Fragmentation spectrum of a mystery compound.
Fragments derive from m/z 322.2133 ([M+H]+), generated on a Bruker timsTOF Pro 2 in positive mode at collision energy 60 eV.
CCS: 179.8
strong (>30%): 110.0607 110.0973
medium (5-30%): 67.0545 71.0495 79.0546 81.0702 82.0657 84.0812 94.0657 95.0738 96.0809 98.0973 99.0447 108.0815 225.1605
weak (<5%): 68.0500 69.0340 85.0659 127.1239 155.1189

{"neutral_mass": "321.2052", "precursor_ion": "C17H28N3O3+", "fragments": "110.0973 C7H12N+; 110.0607 C6H8NO+; 99.0447 C5H7O2+; 98.0973 C6H12N+; 96.0809 C6H10N+; 94.0657 C6H8N+; 84.0812 C5H10N+; 82.0657 C5H8N+", "diagnostic_ions": "84.0812 = tetrahydropyridinium (piperidine type)", "formula": "C17H27N3O3", "rdbe": "6", "groups": "amide; tertiary amine; piperidine", "name": "N-({1-[(4,5-dimethyl-1,3-oxazol-2-yl)methyl]piperidin-4-yl}methyl)oxolane-3-carboxamide", "smiles": "Cc1nc(CN2CCC(CNC(=O)C3CCOC3)CC2)oc1C"}
